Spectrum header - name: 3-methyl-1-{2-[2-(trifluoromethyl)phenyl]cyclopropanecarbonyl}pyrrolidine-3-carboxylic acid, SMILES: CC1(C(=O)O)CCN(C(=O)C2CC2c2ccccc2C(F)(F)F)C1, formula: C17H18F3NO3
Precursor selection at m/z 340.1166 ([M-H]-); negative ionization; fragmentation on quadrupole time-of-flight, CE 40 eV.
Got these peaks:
>30%: 145.027, 181.053, 185.058, 296.127 | 5-30%: 68.997, 125.040, 128.071, 140.050, 145.046, 165.053, 168.046, 188.051, 211.038, 221.085, 228.065, 340.118
Collision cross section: 187.9
